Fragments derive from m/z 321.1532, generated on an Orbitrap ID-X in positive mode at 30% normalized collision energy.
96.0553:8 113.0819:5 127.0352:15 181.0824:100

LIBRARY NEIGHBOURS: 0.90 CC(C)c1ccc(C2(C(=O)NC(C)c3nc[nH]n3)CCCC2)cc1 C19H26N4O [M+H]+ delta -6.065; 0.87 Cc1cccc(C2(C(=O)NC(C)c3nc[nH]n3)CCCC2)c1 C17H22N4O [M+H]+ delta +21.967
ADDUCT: [M+H]+
NEUTRAL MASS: 320.1449
FORMULA: C16H18F2N4O
RDBE: 9
SMILES: CC(NC(=O)C1(c2ccc(F)cc2F)CCCC1)c1ncn[nH]1
